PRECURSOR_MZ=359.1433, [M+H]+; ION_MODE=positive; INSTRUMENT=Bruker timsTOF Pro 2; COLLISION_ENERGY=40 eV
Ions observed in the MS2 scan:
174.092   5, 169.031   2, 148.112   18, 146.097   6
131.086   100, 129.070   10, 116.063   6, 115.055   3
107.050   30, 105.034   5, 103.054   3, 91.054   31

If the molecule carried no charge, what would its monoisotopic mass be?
358.1351
What's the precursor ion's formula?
C19H23N2O3S+
Note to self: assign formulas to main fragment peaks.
148.112 C10H14N+, 131.086 C10H11+, 129.070 C10H9+, 116.063 C9H8+, 91.054 C7H7+
Propose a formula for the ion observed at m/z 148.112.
C10H14N+
For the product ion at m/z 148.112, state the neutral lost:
C9H9NO3S
Key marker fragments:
91.054 = benzyl/tropylium
Molecular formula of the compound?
C19H22N2O3S
How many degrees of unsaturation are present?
10
Can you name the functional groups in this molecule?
urea, benzene ring, pyrrolidine
Elucidated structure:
CS(=O)(=O)c1ccc(CNC(=O)N2CCC(c3ccccc3)C2)cc1
